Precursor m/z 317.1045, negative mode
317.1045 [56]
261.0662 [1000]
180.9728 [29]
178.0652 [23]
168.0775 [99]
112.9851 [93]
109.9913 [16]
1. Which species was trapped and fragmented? [M-H]-
2. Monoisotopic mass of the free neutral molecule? 318.1110
3. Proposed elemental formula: C10H18N6O4S
4. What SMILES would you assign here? CNS(=O)(=O)N1CCN(C(=O)Cn2ncn(C)c2=O)CC1
5. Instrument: Orbitrap ID-X
6. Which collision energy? 15% (normalized)
